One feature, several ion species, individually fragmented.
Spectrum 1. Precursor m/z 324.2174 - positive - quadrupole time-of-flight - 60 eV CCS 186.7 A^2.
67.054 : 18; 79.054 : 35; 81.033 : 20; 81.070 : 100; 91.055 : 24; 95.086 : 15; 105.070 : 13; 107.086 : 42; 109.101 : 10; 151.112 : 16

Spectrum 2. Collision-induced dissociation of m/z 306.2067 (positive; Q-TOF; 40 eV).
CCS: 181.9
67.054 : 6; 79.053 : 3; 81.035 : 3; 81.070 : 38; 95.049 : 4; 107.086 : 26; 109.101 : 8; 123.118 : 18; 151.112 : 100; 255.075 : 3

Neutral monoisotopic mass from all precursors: 323.2101 from 324.2174 as [M+H]+; 323.2100 from 306.2067 as [M+H-H2O]+.
{"formula": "C18H29NO4", "fragments": "from the [M+H]+ precursor, 107.086 C8H11+, 91.055 C7H7+, 81.070 C6H9+, 81.033 C5H5O+, 79.054 C6H7+", "smiles": "CC1(C)CCC(=CC(=O)NCC(C(=O)O)C2CCOCC2)CC1"}
